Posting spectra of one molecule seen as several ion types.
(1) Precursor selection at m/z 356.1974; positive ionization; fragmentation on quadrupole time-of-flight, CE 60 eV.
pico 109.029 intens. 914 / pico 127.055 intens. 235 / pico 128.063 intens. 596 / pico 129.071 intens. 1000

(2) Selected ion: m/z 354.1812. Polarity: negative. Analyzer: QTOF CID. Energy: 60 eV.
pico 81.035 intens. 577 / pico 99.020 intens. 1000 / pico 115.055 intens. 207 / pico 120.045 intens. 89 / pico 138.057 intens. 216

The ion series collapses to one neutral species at 355.1901 from 356.1974 as [M+H]+, 355.1885 from 354.1812 as [M-H]-.
1. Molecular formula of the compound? C20H25N3O3
2. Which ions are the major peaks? from the [M+H]+ precursor, 129.071 C10H9+, 128.063 C10H8+, 127.055 C10H7+, 109.029 C6H5O2+
3. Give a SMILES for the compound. Cc1occc1C(=O)NCC(=O)NCC1(N(C)C)Cc2ccccc2C1
